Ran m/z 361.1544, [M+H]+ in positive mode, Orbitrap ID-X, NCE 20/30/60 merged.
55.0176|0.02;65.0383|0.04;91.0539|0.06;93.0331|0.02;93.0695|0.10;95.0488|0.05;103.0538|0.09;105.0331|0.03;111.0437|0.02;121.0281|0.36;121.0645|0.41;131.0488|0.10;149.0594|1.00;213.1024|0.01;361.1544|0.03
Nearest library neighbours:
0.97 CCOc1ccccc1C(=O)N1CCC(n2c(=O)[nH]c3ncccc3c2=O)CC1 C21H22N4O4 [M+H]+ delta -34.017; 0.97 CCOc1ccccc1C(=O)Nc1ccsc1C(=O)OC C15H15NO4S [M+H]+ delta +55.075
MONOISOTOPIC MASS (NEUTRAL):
360.1474
Formula:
C22H20N2O3
What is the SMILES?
CCOc1ccccc1C(=O)Nc1cccc(NC(=O)c2ccccc2)c1
